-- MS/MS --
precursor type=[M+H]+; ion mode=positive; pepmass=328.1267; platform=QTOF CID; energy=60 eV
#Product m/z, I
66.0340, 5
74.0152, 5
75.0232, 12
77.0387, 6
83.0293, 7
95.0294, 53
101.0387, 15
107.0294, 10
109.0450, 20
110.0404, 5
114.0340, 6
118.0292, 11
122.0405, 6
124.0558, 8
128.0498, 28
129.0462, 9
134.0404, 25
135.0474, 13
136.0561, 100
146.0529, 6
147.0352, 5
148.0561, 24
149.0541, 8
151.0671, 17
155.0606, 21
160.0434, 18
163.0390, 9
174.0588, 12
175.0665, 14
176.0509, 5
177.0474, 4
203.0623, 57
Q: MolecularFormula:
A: C18H15F2N3O
Q: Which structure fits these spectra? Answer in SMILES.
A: Cc1c(F)cccc1NC(=O)c1cnn(-c2ccccc2F)c1C
